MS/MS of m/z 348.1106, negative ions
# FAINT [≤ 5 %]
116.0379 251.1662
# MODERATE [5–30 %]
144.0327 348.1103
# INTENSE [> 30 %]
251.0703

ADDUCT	[M-H]-
FORMULA	C18H15N5O3
SMILES	Cc1nnc(COc2ccc(NC(=O)c3ccc4[nH]cnc4c3)cc2)o1
NAME	N-{4-[(5-methyl-1,3,4-oxadiazol-2-yl)methoxy]phenyl}-1H-1,3-benzodiazole-5-carboxamide
INSTRUMENT	Bruker timsTOF Pro 2
COLLISION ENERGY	20 eV
CCS	193.9
